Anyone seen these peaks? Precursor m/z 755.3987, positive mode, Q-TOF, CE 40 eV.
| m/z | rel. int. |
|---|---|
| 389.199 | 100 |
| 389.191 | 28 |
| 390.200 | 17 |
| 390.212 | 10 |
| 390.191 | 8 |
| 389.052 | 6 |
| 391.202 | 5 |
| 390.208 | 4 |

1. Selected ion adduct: [2M+Na]+
2. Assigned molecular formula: C21H26N4O2
